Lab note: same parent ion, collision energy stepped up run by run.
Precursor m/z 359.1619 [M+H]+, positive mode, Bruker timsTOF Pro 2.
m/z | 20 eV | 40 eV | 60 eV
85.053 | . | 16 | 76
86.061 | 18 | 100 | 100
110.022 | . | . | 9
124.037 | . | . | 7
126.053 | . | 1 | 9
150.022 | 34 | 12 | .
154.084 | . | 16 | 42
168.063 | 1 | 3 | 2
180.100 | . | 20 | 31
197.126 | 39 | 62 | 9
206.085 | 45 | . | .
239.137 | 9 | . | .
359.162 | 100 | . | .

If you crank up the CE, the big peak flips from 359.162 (C14H26F3N2O3S+) to 86.061 (C4H8NO+).
fragments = 206.085 C8H16NO3S+; 197.126 C8H16F3N2+; 180.100 C8H13F3N+; 154.084 C6H11F3N+; 150.022 C4H8NO3S+; 86.061 C4H8NO+; 85.053 C4H7NO+
formula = C14H25F3N2O3S
smiles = C1CN(CC(F)(F)F)CC(C)(C)N1C(=O)CS(=O)(=O)C(C)(C)C
